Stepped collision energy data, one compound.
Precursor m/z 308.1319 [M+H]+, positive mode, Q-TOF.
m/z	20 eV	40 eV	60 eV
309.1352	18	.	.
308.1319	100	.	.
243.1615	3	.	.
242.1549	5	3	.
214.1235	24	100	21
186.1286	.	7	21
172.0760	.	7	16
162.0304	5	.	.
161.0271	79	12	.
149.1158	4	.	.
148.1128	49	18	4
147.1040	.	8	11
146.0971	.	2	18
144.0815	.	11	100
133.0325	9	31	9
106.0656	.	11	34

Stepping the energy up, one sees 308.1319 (C16H22NO3S+) lose its lead to 144.0815 (C10H10N+).
- Which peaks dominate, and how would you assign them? 214.1235 C14H16NO+, 186.1286 C13H16N+, 172.0760 C11H10NO+, 161.0271 C6H9O3S+, 148.1128 C10H14N+, 147.1040 C10H13N+, 146.0971 C10H12N+, 144.0815 C10H10N+
- From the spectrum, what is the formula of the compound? C16H21NO3S
- In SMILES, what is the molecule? CC1Cc2ccccc2N(C(=O)CC2CCS(=O)(=O)C2)C1
